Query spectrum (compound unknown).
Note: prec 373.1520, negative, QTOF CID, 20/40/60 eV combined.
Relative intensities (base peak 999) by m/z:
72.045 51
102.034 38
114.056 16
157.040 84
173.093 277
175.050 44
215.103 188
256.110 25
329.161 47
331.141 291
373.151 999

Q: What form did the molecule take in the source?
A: [M-H]-
Q: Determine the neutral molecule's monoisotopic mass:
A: 374.1590
Q: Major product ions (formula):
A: 331.141 C16H19N4O4-, 215.103 C9H15N2O4-, 173.093 C7H13N2O3-, 157.040 C9H5N2O-, 72.045 C3H6NO-
Q: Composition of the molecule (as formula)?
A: C18H22N4O5
Q: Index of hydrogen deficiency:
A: 10
Q: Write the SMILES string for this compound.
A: CC(=O)N(CC(=O)O)CC1CN(C(=O)Cc2cnn3ccccc23)CCO1
